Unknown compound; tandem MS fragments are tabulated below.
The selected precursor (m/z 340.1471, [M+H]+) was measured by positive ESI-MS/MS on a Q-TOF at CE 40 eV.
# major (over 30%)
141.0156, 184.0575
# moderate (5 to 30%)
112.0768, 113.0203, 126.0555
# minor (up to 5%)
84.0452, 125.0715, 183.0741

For [M+H]+ the neutral molecule weighs 340.1471 - 1.0073 = 339.1398.
Of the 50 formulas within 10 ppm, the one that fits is C16H19F2N3O3 (+1.1 ppm, RDBE 8).
Observed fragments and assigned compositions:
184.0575 C9H8F2NO+, loss of C7H12N2O2
183.0741 C9H9F2N2+, loss of C7H11NO3
141.0156 C7H3F2O+, loss of C9H17N3O2
113.0203 C6H3F2+, loss of C10H17N3O3
112.0768 C6H10NO+, loss of C10H10F2N2O2
Portions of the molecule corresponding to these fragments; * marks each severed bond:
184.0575 *CCNC(=O)c1ccc(F)cc1F
141.0156 *C(=O)c1ccc(F)cc1F
113.0203 *c1ccc(F)cc1F
112.0768 *C1CC(=O)N(CC)C1
We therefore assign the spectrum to CCN1CC(C(=O)NCCNC(=O)c2ccc(F)cc2F)CC1=O, a compound of formula C16H19F2N3O3.
